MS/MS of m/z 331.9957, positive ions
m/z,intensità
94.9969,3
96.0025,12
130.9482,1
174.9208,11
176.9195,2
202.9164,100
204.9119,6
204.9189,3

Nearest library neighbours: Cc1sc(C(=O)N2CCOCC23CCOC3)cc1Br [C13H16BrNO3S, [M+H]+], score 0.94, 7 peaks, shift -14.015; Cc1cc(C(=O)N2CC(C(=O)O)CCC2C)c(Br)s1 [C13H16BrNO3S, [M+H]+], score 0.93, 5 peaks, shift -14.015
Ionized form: [M+H]+
Neutral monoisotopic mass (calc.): 330.9878
Q: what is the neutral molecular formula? C12H14BrNO3S
Annotate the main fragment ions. 202.9164 C6H4BrOS+, 174.9208 C5H4BrS+, 96.0025 C5H4S+
Which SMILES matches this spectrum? Cc1sc(C(=O)N2CCCCC2C(=O)O)cc1Br
MS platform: Bruker timsTOF Pro 2
CE: 40 eV
CCS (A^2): 160.5
